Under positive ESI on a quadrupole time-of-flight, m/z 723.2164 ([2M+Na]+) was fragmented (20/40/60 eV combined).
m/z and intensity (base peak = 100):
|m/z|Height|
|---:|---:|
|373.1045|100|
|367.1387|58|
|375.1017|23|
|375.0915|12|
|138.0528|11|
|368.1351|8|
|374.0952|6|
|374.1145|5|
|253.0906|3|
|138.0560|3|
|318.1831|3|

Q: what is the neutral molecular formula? C16H19ClN4O3
Structure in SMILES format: N1(C(=O)c2ccoc2Cl)CC(c2nc(COC)n[nH]2)C(C2CC2)C1
